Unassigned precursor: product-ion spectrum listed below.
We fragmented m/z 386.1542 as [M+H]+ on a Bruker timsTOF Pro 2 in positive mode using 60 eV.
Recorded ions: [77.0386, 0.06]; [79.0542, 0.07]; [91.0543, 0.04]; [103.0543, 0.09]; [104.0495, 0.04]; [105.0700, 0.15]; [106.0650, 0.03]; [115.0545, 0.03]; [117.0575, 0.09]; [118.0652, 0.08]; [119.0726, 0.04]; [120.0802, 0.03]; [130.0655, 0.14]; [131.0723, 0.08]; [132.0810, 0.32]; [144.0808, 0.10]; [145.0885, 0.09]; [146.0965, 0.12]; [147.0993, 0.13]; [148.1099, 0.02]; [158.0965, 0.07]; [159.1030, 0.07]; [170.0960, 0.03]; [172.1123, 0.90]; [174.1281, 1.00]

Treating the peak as [M+H]+ leaves a neutral of 386.1542 - 1.0073 = 385.1469 Da.
Elemental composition C20H23N3O3S (+2.4 ppm, RDBE 11), picked from 103 formulas within 10 ppm.
Product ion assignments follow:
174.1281 C12H16N+, loss of C8H8N2O3S
172.1123 C12H14N+, loss of C8H10N2O3S
146.0965 C10H12N+, loss of C10H12N2O3S
145.0885 C10H11N+, loss of C10H13N2O3S
144.0808 C10H10N+, loss of C10H14N2O3S
132.0810 C9H10N+, loss of C11H14N2O3S
130.0655 C9H8N+, loss of C11H16N2O3S
117.0575 C8H7N+, loss of C12H17N2O3S
105.0700 C8H9+, loss of C12H15N3O3S
Annotation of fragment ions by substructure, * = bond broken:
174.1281 *C(C)c1cccc(N2CCCC2)c1
172.1123 *C(C)c1cccc(N2CCCC2)c1
146.0965 *c1cccc(N2CCCC2)c1
145.0885 *c1cccc(N2CCCC2)c1
Annotated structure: 1-(1,2-benzoxazol-3-yl)-N-{1-[3-(pyrrolidin-1-yl)phenyl]ethyl}methanesulfonamide (C20H23N3O3S), CC(NS(=O)(=O)Cc1noc2ccccc12)c1cccc(N2CCCC2)c1
